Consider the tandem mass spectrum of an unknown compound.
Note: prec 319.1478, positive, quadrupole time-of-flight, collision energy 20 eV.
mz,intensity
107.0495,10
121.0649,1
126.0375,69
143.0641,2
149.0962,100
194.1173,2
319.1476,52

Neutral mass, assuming [M+H]+: 319.1478 - 1.0073 = 318.1405 Da.
45 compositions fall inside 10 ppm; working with C17H22N2O2S (+1.0 ppm; RDBE 8).
Sub-formulas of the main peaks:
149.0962 C10H13O+, loss of C7H10N2OS
126.0375 C6H8NS+, loss of C11H15NO2
107.0495 C7H7O+, loss of C10H16N2OS; hydroxybenzyl
Interpreted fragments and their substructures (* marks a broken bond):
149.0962 *C(C)(C)Cc1ccc(O)cc1
126.0375 *C(C)c1ncc(C)s1
107.0495 *Cc1ccc(O)cc1
The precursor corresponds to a C17H22N2O2S species with structure N(C(=O)C(C)(C)Cc1ccc(O)cc1)C(C)c1ncc(C)s1.
